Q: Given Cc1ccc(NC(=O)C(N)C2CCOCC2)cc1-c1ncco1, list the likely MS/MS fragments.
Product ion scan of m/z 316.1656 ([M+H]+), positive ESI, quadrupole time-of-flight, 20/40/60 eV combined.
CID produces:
#m/z	RelativeIntensity
316.1660	4
175.0870	100
160.0636	5
146.0839	3
132.0685	6
120.0813	4
114.0917	25
97.0653	23
79.0547	3
67.0548	3
